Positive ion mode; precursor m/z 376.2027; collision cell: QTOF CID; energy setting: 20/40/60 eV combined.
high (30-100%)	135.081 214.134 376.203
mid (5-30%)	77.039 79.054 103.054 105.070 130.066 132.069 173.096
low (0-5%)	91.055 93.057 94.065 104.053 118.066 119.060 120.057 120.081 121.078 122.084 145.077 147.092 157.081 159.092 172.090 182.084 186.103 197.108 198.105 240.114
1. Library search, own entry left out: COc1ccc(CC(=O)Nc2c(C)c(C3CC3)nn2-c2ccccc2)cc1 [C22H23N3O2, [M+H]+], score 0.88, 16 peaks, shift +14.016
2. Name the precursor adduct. [M+H]+
3. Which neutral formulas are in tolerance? C23H25N3O2 (+2.0 ppm), C18H26ClN7 (+4.3 ppm), C18H23F2N7 (-7.7 ppm), C16H30N3O5P (+8.3 ppm); 59 CHNOPSFCl formulas within 10 ppm
4. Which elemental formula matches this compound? C23H25N3O2
5. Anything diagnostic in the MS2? 77.039 = phenyl
6. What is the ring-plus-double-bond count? 13
7. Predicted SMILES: n1(-c2ccccc2)nc(C2CC2)c(C)c1NC(=O)C(C)c1ccc(OC)cc1
